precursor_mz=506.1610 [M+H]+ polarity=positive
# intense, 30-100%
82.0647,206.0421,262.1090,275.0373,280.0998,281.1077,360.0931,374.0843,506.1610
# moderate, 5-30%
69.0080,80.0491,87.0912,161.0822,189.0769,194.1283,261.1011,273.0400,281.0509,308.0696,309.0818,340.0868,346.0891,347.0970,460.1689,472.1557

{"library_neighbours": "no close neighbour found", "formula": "C21H24FN7O5S", "rdbe": "13", "smiles": "CC(C)c1noc(C2CCN(c3ncnc(Nc4ccc(S(C)(=O)=O)cc4F)c3[N+](=O)[O-])CC2)n1", "instrument": "Orbitrap ID-X", "collision_energy": "stepped or merged NCE 20/30/60"}
